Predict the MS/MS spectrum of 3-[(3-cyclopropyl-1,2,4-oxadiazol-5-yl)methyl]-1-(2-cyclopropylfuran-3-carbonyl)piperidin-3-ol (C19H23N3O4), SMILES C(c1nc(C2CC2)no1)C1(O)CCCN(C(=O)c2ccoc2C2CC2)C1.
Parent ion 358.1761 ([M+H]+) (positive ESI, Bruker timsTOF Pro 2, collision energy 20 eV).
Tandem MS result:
96.081 3 C6H10N+
107.050 9 C7H7O+
135.045 100 C8H7O2+
206.130 36 C11H16N3O+
250.120 3 C12H16N3O3+
340.166 14 C19H22N3O3+
358.177 41 C19H24N3O4+
